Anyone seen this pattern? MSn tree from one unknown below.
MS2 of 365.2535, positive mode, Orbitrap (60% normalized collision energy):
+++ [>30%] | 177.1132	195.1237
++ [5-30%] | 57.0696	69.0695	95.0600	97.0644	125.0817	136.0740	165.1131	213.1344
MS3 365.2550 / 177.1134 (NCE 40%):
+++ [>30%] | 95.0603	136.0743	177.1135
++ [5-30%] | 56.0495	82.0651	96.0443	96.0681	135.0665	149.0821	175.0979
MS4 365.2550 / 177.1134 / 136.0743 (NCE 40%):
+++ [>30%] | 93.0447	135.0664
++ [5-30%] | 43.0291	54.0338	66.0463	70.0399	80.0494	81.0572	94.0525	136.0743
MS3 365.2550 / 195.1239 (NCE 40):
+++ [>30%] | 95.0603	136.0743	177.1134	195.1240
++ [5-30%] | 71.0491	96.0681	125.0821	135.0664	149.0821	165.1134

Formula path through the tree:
C19H33N4O3+, minus C10H20O3 gives C9H13N4+, minus C3H5 gives C6H8N4+
C19H33N4O3+, minus C10H18O2 gives C9H15N4O+
Adduct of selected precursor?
[M+H]+
Formula:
C19H32N4O3
Structure, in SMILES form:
CC(C)Cn1c(C2CCCO2)nnc1N1CC(C)OC2(CCOCC2)C1
